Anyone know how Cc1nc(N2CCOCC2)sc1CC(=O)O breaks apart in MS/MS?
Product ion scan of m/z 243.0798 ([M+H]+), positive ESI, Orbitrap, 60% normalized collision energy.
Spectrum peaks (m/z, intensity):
30-100%:
70.995, 140.041 [C6H8N2S+], 153.049 [C7H9N2S+], 154.056 [C7H10N2S+]
5-30%:
85.011, 86.018, 100.022 [C4H6NS+], 126.037, 127.033 [C5H7N2S+], 127.045, 139.033 [C6H7N2S+], 199.055 [C8H11N2O2S+]
